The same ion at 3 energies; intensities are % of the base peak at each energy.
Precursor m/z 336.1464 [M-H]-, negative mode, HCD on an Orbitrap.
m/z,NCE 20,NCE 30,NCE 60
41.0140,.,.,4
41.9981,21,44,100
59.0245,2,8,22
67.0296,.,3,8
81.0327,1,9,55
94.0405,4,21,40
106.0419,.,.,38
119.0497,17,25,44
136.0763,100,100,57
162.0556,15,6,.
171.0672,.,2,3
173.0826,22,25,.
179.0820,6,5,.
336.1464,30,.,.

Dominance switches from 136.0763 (C8H10NO-) to 41.9981 (CNO-) across the collision energy range.
{"fragments": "173.0826 C9H9N4-; 162.0556 C9H8NO2-; 136.0763 C8H10NO-; 119.0497 C8H7O-; 94.0405 C4H4N3-; 81.0327 C3H3N3-; 59.0245 CH3N2O-; 41.9981 CNO-", "formula": "C18H19N5O2", "smiles": "c1cc(CCNC(=O)Nc2ccn(Cc3ccccn3)n2)ccc1O"}
